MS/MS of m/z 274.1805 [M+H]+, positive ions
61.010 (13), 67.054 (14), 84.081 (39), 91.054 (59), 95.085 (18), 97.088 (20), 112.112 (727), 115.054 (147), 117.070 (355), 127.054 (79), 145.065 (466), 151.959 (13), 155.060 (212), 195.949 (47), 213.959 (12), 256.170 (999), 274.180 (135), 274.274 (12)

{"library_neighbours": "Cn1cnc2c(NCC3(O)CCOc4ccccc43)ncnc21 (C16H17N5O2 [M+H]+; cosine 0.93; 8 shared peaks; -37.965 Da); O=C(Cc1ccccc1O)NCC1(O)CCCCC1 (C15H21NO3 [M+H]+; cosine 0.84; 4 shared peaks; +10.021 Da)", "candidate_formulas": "C10H23N7S (-1.2 ppm), C17H23NO2 (+1.3 ppm), C7H21F2N7O2 (+2.7 ppm), C14H24FNO3 (-2.9 ppm), C12H24ClN5 (+4.4 ppm)", "formula": "C17H23NO2", "neutral_losses": "H2O (water) to 256.170", "smiles": "CC(C)(O)C1CCCN1C(=O)C1CC1c1ccccc1", "instrument": "Orbitrap ID-X", "collision_energy": "merged NCE 15/20/60"}
